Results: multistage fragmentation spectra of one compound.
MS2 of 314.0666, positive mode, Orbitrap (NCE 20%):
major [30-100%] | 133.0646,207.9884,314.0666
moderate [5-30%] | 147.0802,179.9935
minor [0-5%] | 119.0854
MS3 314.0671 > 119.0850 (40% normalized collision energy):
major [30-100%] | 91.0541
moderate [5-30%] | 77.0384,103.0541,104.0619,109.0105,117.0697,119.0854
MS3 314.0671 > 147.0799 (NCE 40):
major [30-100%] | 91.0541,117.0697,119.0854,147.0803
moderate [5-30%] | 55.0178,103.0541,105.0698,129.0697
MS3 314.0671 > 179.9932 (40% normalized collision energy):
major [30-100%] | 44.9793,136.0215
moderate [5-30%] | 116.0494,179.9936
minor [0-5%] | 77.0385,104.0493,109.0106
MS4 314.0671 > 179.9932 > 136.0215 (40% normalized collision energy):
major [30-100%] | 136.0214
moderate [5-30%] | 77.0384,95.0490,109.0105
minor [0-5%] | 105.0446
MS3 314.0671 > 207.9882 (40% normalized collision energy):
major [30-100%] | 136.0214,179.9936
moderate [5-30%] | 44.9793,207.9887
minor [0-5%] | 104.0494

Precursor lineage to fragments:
C17H16NOS2+ -(C8H5NOS2)-> C9H11+
C17H16NOS2+ -(C7H5NS2)-> C10H11O+
C17H16NOS2+ -(C9H10O)-> C8H6NS2+ -(CS)-> C7H6NS+
C17H16NOS2+ -(C8H10)-> C9H6NOS2+
The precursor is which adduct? [M+H]+. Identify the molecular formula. C17H15NOS2. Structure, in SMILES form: Cc1ccc(C(=O)CSc2nc3ccccc3s2)c(C)c1.
